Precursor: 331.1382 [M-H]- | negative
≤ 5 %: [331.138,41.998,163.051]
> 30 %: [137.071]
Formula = C14H19F3N4O2
Precursor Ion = C14H18F3N4O2-
Fragments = 137.071 C7H9N2O-
Groups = tertiary amine; urea; pyridine; pyrrolidine; trifluoromethyl
Smiles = Cc1c[nH]c(=O)c(CNC(=O)NC2CCN(CC(F)(F)F)C2)c1
Instrument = Orbitrap ID-X
Collision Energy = 20% (normalized)
